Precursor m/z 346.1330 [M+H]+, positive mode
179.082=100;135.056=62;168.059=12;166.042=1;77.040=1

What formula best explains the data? C18H20ClN3O2. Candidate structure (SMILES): CC1Cc2c(C(=O)N3CCc4cccc(Cl)c4C3)n[nH]c2C(C)O1. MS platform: Bruker timsTOF Pro 2. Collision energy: 40 eV. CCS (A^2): 178.8.
